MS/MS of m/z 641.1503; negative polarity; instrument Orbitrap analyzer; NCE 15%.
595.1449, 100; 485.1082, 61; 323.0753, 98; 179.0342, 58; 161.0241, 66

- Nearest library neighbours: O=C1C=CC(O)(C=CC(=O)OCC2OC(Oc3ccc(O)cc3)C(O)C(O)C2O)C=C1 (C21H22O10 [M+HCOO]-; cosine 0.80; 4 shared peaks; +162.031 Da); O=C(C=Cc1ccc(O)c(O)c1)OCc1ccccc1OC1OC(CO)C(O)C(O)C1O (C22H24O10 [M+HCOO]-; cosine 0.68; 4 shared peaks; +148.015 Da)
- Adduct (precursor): [M+HCOO]-
- Monoisotopic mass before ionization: 596.1530
- What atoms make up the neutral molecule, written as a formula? C30H28O13
- Which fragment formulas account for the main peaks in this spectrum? 595.1449 C30H27O13-; 485.1082 C24H21O11-; 323.0753 C15H15O8-; 179.0342 C9H7O4-; 161.0241 C9H5O3-
- Which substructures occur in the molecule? ester; ketone; phenol; alcohol; benzene ring
- Suggested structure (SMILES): O=C1C=CC(O)(C=CC(=O)OCC2OC(Oc3ccc(O)cc3)C(O)C(OC(=O)C=CC3(O)C=CC(=O)C=C3)C2O)C=C1
